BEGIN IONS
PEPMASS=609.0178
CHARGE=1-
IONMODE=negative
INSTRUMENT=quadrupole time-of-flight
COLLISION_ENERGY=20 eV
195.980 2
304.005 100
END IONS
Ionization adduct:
[2M-H]-
Computed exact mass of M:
305.0125
What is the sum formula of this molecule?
C11H12ClNO5S
Q: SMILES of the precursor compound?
CC(C(=O)Nc1cc(Cl)cc(C(=O)O)c1)S(C)(=O)=O
What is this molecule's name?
3-chloro-5-(2-methanesulfonylpropanamido)benzoic acid
